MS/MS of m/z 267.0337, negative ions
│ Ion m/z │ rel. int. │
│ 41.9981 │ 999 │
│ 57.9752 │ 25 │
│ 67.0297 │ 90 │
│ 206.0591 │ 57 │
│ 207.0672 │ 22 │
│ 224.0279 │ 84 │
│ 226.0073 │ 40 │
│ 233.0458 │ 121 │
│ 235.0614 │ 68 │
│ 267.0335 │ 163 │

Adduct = [M-H]-
Candidate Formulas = C12H12O5S (+1.6 ppm), C9H13FO6S (-2.7 ppm), C14H9N2O2P (+3.0 ppm), C13H8N4OS (-3.4 ppm); 18 CHNOPSFCl formulas within 5 ppm
Formula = C13H8N4OS
Neutral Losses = CHNO (isocyanic acid) to 224.0279
Class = Benzothiazoles
Smiles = c1ncc(C=C2C(=O)Nc3ccc4ncsc4c32)[nH]1
Instrument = Orbitrap ID-X
Collision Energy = NCE 45
